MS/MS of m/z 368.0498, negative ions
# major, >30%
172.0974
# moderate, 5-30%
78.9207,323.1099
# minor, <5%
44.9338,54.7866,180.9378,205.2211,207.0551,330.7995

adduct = [M-H]-
formula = C16H20BrNO4
precursor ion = C16H19BrNO4-
fragments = 172.0974 C8H14NO3-, 78.9207 Br-
diagnostic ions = 78.9207 = bromide
smiles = O=C(O)CCN(C(=O)Cc1ccc(Br)cc1)C1CCOCC1
name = 3-[2-(4-bromophenyl)-N-(oxan-4-yl)acetamido]propanoic acid
instrument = Bruker timsTOF Pro 2
collision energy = 40 eV
ccs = 185.0
